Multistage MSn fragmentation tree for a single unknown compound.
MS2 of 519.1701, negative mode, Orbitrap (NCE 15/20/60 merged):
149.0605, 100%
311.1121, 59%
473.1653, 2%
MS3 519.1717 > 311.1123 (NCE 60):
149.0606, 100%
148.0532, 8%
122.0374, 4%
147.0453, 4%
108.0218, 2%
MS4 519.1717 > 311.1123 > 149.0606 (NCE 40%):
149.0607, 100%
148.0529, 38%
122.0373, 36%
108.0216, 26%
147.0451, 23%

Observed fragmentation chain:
C22H31O14- -(C7H12O7)-> C15H19O7- -(C6H10O5)-> C9H9O2-
Question: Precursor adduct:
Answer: [M+HCOO]-
Question: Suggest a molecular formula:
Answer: C21H30O12
Question: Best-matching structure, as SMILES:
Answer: C=CCc1ccc(OC2OC(CO)C(O)C(O)C2O)c(OC2OC(CO)C(O)C(O)C2O)c1
Question: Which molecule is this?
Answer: 3,4-Dihydroxyallylbenzene 3,4-di-O-glucoside
